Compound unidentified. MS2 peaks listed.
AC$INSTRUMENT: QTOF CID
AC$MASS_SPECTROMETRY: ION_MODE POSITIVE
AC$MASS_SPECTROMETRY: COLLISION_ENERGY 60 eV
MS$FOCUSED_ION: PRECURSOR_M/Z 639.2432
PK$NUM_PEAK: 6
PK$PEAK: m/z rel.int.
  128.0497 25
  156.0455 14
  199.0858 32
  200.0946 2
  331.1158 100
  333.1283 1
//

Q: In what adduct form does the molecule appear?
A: [2M+Na]+
Q: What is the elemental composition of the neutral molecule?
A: C17H16N4O2
Q: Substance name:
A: N-[(5-cyclopropyl-1,2,4-oxadiazol-3-yl)methyl]-N-methylquinoline-2-carboxamide
Q: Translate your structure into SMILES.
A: CN(Cc1noc(C2CC2)n1)C(=O)c1ccc2ccccc2n1
